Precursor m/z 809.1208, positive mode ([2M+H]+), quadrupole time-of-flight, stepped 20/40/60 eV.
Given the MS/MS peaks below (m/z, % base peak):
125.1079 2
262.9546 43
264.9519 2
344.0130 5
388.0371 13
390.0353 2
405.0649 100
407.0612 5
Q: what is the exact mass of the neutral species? 404.0573. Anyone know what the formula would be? C17H16ClF3N2O2S. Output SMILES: NC(=O)CC1CCN(C(=O)c2sc3cc(C(F)(F)F)ccc3c2Cl)CC1.
